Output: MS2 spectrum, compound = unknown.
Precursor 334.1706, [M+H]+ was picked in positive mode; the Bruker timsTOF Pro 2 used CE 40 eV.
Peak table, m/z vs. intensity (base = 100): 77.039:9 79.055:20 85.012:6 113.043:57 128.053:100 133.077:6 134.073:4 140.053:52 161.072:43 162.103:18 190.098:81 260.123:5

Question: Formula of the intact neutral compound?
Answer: C16H23N5OS
Question: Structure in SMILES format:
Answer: CC(C)c1cnc(CNCC2CCn3ncc(C(N)=O)c3C2)s1
